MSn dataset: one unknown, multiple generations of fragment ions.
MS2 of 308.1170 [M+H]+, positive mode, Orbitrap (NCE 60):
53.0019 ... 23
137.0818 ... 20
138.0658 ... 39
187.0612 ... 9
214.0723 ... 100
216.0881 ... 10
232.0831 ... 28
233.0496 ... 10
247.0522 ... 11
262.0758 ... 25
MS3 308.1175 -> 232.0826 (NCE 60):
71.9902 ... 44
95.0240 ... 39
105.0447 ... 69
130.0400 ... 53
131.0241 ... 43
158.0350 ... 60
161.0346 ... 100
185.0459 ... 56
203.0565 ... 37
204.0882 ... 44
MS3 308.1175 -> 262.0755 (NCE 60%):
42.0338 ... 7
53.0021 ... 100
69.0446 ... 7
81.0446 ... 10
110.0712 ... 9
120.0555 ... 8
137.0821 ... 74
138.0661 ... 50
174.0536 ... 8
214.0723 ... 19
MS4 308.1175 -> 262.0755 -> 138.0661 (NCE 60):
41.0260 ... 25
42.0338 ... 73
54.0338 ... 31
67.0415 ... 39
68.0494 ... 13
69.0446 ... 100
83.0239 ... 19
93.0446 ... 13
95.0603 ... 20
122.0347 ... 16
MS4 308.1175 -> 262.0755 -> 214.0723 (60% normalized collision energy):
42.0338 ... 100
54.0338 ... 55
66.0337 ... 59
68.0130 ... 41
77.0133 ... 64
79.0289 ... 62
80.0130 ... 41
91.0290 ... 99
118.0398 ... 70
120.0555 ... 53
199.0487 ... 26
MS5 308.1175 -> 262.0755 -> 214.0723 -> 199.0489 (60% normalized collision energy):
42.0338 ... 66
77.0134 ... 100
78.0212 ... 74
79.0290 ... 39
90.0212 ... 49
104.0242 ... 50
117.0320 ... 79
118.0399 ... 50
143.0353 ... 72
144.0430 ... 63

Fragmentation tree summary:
C13H18N5O2S+ -(C3H8S)-> C10H10N5O2+
C13H18N5O2S+ -(C2H6O)-> C11H12N5OS+ -(C5H4N2S)-> C6H8N3O+
C13H18N5O2S+ -(C2H6O)-> C11H12N5OS+ -(CH4S)-> C10H8N5O+ -(CH3)-> C9H5N5O+
{"formula": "C13H17N5O2S", "smiles": "CCOC(=O)c1cnc(SC)nc1Nc1cc(C)nn1C"}
